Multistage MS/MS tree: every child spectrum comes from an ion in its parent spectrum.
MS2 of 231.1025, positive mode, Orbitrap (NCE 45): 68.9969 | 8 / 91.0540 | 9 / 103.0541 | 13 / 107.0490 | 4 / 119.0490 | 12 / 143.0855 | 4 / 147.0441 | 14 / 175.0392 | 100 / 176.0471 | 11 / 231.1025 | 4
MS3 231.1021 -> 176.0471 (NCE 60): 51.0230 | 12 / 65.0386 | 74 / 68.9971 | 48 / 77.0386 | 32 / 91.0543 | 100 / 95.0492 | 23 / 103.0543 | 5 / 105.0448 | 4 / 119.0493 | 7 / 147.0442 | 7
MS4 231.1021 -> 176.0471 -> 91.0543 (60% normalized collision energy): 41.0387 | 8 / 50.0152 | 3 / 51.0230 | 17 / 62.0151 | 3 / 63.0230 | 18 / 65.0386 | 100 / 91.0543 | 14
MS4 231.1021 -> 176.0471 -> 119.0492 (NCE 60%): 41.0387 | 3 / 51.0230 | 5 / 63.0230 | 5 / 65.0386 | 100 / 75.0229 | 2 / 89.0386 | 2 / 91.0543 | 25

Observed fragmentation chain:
C14H15O3+ -(C4H7)-> C10H8O3+ -(C2HO2)-> C8H7O+
ADDUCT: [M+H]+
FORMULA: C14H14O3
CLASS: Phenylpropanoids and polyketides > Coumarins and derivatives > Hydroxycoumarins
SMILES: Oc1cc2oc(=O)ccc2cc1CC=C(C)C
NAME: Demethylsuberosin
